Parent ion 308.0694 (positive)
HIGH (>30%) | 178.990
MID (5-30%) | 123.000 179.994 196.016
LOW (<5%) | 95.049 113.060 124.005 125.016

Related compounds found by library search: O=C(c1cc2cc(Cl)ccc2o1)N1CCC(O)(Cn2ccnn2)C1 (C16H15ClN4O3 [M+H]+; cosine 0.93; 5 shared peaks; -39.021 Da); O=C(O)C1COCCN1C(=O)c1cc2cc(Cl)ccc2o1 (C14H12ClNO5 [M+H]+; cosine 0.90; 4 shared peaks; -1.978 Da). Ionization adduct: [M+H]+. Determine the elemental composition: C15H14ClNO4. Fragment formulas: 196.016 C9H7ClNO2+; 178.990 C9H4ClO2+; 123.000 C7H4Cl+; 113.060 C6H9O2+; 95.049 C6H7O+. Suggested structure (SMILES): CC(NC(=O)c1oc2ccccc2c1Cl)(C(=O)O)C1CC1. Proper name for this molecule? 2-[(3-chloro-1-benzofuran-2-yl)formamido]-2-cyclopropylpropanoic acid. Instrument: Bruker timsTOF Pro 2. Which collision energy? 40 eV. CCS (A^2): 165.6.
